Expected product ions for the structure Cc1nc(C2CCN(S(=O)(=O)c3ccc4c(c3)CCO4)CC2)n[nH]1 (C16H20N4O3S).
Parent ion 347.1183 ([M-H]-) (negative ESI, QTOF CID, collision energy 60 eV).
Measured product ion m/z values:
strong at m/z 118.0433.
medium at m/z 108.0566 121.0642 134.0368 136.0881 165.1144 198.0239.
weak at m/z 108.0533 117.0369 119.0535 163.0972.
CCS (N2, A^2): 174.9
